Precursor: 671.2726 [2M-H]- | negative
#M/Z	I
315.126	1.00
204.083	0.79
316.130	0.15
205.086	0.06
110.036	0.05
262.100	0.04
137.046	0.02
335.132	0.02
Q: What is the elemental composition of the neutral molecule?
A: C16H18F2N4O2
Q: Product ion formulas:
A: 315.126 C16H16FN4O2-, 204.083 C12H11FNO-, 110.036 C4H4N3O-
Q: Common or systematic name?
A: 1-(2,4-difluorophenyl)-N-[2-(5-oxo-4,5-dihydro-1H-1,2,4-triazol-3-yl)ethyl]cyclopentane-1-carboxamide
Q: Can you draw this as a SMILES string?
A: c1(CCNC(=O)C2(c3ccc(F)cc3F)CCCC2)n[nH]c(=O)[nH]1
Q: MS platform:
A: Bruker timsTOF Pro 2
Q: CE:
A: 60 eV
Q: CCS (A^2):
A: 240.8
